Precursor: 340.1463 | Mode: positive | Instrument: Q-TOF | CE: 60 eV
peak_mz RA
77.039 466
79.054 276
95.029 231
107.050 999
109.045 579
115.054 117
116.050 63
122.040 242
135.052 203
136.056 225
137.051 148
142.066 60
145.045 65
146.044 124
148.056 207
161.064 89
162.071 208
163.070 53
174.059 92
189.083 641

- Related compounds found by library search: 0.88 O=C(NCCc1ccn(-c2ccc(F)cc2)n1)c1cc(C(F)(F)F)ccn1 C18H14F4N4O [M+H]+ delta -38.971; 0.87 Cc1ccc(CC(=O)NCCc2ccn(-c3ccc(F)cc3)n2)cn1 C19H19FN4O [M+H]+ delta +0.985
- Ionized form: [M+H]+
- Empirical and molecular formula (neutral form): C19H18FN3O2
- Which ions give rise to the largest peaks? 189.083 C11H10FN2+; 174.059 C10H7FN2+; 116.050 C8H6N+; 109.045 C7H6F+; 107.050 C7H7O+; 95.029 C6H4F+; 79.054 C6H7+; 77.039 C6H5+
- Notes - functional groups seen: amide, phenol, benzene ring, pyrazole, aryl fluoride
- Translate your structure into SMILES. O=C(Cc1ccccc1O)NCCc1ccn(-c2ccc(F)cc2)n1
